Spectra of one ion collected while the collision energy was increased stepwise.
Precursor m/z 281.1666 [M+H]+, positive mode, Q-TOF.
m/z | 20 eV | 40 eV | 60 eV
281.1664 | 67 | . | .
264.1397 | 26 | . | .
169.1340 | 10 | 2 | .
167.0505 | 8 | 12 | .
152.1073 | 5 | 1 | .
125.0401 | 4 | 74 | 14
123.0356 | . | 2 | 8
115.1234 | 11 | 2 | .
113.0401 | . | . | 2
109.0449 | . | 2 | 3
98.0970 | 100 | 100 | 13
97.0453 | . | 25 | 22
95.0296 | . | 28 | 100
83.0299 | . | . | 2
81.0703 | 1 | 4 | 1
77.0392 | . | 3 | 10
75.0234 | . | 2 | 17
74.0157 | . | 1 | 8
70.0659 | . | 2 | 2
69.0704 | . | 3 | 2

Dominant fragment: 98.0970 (C6H12N+) at low energy, 95.0296 (C6H4F+) at high energy.
fragments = 264.1397 C15H19FNO2+, 169.1340 C9H17N2O+, 167.0505 C9H8FO2+, 125.0401 C7H6FO+, 115.1234 C6H15N2+, 98.0970 C6H12N+, 97.0453 C6H6F+, 95.0296 C6H4F+
formula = C15H21FN2O2
smiles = CC1CC(N)CCN1C(=O)CCOc1ccc(F)cc1
